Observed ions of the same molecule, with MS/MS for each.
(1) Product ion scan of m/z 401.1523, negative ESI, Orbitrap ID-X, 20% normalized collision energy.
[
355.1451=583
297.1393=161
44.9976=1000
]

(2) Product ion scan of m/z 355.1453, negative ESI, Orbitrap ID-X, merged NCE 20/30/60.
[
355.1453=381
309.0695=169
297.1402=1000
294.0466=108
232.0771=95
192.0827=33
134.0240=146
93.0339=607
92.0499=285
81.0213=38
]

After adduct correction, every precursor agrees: 356.1541 from 401.1523 as [M+HCOO]-, 356.1526 from 355.1453 as [M-H]-.
- Formula: C20H21FN2O3
- Major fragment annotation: from the [M+HCOO]- precursor, 355.1451 C20H20FN2O3-
- Structure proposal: O=C(COc1ccccc1)NCC1CC(=O)N(Cc2ccc(F)cc2)C1
